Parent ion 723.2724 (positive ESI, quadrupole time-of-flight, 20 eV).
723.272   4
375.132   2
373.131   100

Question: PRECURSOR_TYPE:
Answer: [2M+Na]+
Question: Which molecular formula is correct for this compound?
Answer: C16H22N4O3S
